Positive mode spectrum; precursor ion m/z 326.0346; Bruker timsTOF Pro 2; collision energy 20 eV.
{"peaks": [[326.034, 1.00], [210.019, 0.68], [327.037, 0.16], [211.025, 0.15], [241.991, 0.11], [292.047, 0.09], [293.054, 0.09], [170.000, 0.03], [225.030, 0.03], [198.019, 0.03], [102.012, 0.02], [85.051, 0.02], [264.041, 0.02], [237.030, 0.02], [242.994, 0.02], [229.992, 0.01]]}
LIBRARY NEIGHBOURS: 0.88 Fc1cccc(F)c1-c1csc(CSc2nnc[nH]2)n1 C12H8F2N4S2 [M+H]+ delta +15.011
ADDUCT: [M+H]+
CANDIDATE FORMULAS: C14H4F5N3O (-0.4 ppm), C12H9F2N5S2 (+1.8 ppm), C6H11F4N5O2S2 (-5.2 ppm); 93 CHNOPSFCl formulas within 10 ppm
FORMULA: C12H9F2N5S2
FRAGMENTS: 241.991 C10H6F2NS2+; 210.019 C10H6F2NS+
GROUPS: thioether; benzene ring; thiazole; aryl fluoride
NAME: 5-({[4-(2,6-difluorophenyl)-1,3-thiazol-2-yl]methyl}sulfanyl)-4H-1,2,4-triazol-3-amine
SMILES: Nc1nnc(SCc2nc(-c3c(F)cccc3F)cs2)[nH]1
